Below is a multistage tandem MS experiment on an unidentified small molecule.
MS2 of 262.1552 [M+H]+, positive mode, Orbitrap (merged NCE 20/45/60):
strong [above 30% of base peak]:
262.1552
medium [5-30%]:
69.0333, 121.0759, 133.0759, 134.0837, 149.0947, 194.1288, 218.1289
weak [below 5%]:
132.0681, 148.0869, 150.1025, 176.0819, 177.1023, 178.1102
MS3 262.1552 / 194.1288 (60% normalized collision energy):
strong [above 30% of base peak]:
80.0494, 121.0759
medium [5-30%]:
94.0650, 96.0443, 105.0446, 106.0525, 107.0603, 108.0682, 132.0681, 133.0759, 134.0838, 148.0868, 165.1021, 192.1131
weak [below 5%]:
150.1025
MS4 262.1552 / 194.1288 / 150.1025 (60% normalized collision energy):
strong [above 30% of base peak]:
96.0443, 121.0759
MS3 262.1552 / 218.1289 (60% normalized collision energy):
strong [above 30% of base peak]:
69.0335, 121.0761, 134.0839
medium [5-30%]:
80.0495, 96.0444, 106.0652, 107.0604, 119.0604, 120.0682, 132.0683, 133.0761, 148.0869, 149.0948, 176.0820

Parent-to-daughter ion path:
C14H20N3O2+, minus C4H4O gives C10H16N3O+, minus C2H4O gives C8H12N3+
C14H20N3O2+, minus C2H4O gives C12H16N3O+
formula: C14H19N3O2
smiles: O=C(NCc1ccnc(N2CCOCC2)c1)C1CC1
